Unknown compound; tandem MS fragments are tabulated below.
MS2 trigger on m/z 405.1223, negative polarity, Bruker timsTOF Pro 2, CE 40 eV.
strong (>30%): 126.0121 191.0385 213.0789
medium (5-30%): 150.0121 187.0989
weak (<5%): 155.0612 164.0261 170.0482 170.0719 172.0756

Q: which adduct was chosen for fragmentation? [M-H]-
Molecular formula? C21H19ClN6O
Propose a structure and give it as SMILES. Cc1nc(-c2ccc(C)c(NC(=O)c3cnn(-c4cccc(Cl)c4)c3C)c2)n[nH]1
Q: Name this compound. 1-(3-chlorophenyl)-5-methyl-N-[2-methyl-5-(5-methyl-1H-1,2,4-triazol-3-yl)phenyl]-1H-pyrazole-4-carboxamide
